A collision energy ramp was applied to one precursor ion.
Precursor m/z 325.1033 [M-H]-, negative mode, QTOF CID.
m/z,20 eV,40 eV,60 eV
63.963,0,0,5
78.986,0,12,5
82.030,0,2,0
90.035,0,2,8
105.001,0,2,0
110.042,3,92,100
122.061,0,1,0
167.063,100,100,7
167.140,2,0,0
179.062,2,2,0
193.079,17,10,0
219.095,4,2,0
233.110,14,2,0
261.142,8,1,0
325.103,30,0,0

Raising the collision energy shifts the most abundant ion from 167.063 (C8H8FN2O-) to 110.042 (C6H5FN-).
1. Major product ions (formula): 233.110 C13H14FN2O-, 193.079 C10H10FN2O-, 167.063 C8H8FN2O-, 110.042 C6H5FN-, 78.986 CH3O2S-
2. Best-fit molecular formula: C15H19FN2O3S
3. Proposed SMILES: O=C(CN1CCS(=O)(=O)CC1C1CC1)Nc1cccc(F)c1
4. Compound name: 2-(3-cyclopropyl-1,1-dioxo-1lambda6-thiomorpholin-4-yl)-N-(3-fluorophenyl)acetamide
